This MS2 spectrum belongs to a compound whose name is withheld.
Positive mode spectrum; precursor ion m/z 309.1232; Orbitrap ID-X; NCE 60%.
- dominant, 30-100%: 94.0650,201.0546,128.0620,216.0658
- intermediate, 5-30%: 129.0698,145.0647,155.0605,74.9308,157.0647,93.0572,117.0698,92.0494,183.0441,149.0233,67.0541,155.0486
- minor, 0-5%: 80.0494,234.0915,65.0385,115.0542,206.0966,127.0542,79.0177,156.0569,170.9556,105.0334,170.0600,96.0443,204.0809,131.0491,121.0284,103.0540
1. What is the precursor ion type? [M+H]+
2. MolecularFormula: C18H16N2O3
3. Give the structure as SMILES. c1ccc(-c2ccc(CNCc3cccnc3)o2)cc1C(=O)O
